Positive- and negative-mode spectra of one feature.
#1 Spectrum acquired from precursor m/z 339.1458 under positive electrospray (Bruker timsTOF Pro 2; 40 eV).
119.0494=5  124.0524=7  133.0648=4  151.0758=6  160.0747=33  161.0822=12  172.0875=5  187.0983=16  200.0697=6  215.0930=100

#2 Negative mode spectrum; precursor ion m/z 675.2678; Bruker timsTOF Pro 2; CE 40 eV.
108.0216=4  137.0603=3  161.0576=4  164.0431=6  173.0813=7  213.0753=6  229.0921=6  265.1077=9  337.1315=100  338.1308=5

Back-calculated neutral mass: 338.1385 from 339.1458 as [M+H]+, 338.1375 from 675.2678 as [2M-H]-.
MolecularFormula:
C18H18N4O3
Assign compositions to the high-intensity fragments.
from the [M+H]+ precursor, 215.0930 C11H11N4O+, 187.0983 C10H11N4+, 161.0822 C8H9N4+, 160.0747 C10H10NO+, 151.0758 C9H11O2+
Annotation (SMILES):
COc1ccc(OC(C)C(=O)Nc2cccc(-c3nnc[nH]3)c2)cc1
What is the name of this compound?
2-(4-methoxyphenoxy)-N-[3-(4H-1,2,4-triazol-3-yl)phenyl]propanamide
